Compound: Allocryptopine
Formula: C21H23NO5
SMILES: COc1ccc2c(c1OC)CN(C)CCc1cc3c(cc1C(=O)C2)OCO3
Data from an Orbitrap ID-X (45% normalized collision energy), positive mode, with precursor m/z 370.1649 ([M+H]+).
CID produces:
peak_mz: [44.049, 149.060, 151.075, 153.091, 165.091, 166.063, 181.086, 188.071, 189.079, 190.087, 191.071, 206.082, 275.072, 290.095, 306.090, 309.113, 336.125, 337.133, 352.156, 370.166]
int: [4, 11, 12, 6, 14, 10, 15, 100, 51, 7, 7, 29, 4, 32, 5, 5, 9, 5, 7, 7]
ion: [null, null, null, null, null, null, null, null, null, null, null, null, null, "C19H14O3+", "C19H14O4+", "C19H17O4+", "C20H18NO4+", "C20H19NO4+", "C21H22NO4+", "C21H24NO5+"]
